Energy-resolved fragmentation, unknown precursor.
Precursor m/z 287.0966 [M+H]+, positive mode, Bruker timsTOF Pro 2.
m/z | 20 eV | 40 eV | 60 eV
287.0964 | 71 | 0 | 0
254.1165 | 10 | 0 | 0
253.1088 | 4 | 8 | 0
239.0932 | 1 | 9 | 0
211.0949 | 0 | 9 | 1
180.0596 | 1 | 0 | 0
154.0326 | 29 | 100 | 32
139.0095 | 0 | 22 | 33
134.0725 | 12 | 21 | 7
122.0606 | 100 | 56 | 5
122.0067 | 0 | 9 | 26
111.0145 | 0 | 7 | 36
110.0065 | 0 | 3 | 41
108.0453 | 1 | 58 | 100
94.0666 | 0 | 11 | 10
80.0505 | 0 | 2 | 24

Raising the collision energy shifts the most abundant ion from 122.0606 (C7H8NO+) to 108.0453 (C6H6NO+).
{"fragments": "154.0326 C7H8NOS+, 134.0725 C7H8N3+, 122.0606 C7H8NO+, 122.0067 C6H4NS+, 111.0145 C5H5NS+, 110.0065 C5H4NS+, 108.0453 C6H6NO+, 94.0666 C6H8N+", "formula": "C14H14N4OS", "smiles": "c1(C)c(C)nnc(SCc2ccc(OC)nc2)c1C#N"}
